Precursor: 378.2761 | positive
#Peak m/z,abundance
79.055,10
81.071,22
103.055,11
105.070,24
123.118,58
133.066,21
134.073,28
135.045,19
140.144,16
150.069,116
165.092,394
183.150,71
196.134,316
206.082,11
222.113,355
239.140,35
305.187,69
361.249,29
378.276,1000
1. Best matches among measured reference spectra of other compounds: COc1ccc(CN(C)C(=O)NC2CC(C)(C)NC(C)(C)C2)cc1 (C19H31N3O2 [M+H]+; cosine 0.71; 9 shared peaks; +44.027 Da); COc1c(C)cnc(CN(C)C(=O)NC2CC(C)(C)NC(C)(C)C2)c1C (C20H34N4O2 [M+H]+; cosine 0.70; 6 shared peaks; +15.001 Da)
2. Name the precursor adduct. [M+H]+
3. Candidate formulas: C14H35N9OS (+0.8 ppm), C20H40ClNO3 (-2.2 ppm), C21H35N3O3 (+2.6 ppm), C19H32FN7 (-4.0 ppm), C15H36N7O2P (+5.3 ppm); 18 CHNOPSFCl formulas within 10 ppm
4. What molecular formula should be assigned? C21H35N3O3
5. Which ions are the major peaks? 305.187 C17H25N2O3+; 222.113 C12H16NO3+; 196.134 C11H18NO2+; 183.150 C10H19N2O+; 165.092 C10H13O2+
6. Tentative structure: COc1ccc(CCN(C)C(=O)NC2CC(C)(C)NC(C)(C)C2)cc1OC
7. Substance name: 3-[2-(3,4-dimethoxyphenyl)ethyl]-3-methyl-1-(2,2,6,6-tetramethylpiperidin-4-yl)urea
8. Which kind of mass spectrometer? Bruker timsTOF Pro 2
9. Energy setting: stepped 20/40/60 eV
10. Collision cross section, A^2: 187.8
